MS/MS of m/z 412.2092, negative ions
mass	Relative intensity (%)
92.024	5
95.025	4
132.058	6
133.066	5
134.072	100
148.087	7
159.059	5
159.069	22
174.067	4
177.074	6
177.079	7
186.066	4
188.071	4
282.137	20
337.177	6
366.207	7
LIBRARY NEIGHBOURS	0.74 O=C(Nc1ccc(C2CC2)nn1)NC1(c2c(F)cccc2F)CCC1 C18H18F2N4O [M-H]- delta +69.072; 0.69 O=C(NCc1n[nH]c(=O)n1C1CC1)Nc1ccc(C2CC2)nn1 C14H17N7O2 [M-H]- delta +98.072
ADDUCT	[M+HCOO]-
NEUTRAL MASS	367.2121
FORMULA	C19H25N7O
FRAGMENTS	366.207 C19H24N7O-; 337.177 C18H21N6O-; 177.079 C8H9N4O-; 159.069 C8H7N4-; 148.087 C8H10N3-; 134.072 C7H8N3-; 132.058 C7H6N3-; 92.024 C4H2N3-
NEUTRAL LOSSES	CH2O2 (formic acid from the adduct) to 366.207
SMILES	Nc1nc(C2CC2)ncc1C(=O)N1CCC(c2nnc3n2CCCC3)CC1
INSTRUMENT	Bruker timsTOF Pro 2
COLLISION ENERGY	60 eV
CCS	206.2
